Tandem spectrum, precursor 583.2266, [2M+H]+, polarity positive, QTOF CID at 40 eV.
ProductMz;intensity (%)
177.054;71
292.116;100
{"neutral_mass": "291.1107", "formula": "C15H17NO5", "precursor_ion": "C30H35N2O10+", "fragments": "292.116 C15H18NO5+, 177.054 C10H9O3+", "rdbe": "8", "smiles": "O=C(O)C1CCN(C(=O)c2ccc3c(c2)OCCCO3)C1", "name": "1-(3,4-dihydro-2H-1,5-benzodioxepine-7-carbonyl)pyrrolidine-3-carboxylic acid"}
